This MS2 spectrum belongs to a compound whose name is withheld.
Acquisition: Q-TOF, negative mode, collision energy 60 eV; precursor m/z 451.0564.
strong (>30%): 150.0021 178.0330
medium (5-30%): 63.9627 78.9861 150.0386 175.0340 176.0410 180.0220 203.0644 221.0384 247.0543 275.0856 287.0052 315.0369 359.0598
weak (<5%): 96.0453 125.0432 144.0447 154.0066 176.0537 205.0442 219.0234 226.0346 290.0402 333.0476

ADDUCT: [M-H]-
FRAGMENTS: 359.0598 C18H16ClN2O2S-, 315.0369 C16H12ClN2OS-, 287.0052 C14H8ClN2OS-, 247.0543 C12H11N2O2S-, 221.0384 C10H9N2O2S-, 203.0644 C11H11N2S-, 178.0330 C9H8NOS-, 78.9861 CH3O2S-
FORMULA: C20H21ClN2O4S2
RDBE: 11
SMILES: O=C(Nc1sc2c(c1C(=O)NC1CCS(=O)(=O)C1)CCCC2)c1ccccc1Cl
